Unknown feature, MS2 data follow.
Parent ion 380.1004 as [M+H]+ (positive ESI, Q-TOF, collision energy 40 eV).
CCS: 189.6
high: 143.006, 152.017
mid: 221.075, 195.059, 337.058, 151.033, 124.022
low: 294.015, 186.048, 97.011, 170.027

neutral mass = 379.0921
precursor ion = C18H20ClFN3OS+
fragments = 221.075 C11H13N2OS+, 152.017 C7H6NOS+, 143.006 C7H5ClF+
formula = C18H19ClFN3OS
rdbe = 10
groups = amide, tertiary amine, benzene ring, piperazine, thiazole, aryl fluoride, aryl chloride
name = 1-[(2-chloro-6-fluorophenyl)methyl]-4-(2-cyclopropyl-1,3-thiazole-4-carbonyl)piperazine
smiles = O=C(c1csc(C2CC2)n1)N1CCN(Cc2c(F)cccc2Cl)CC1
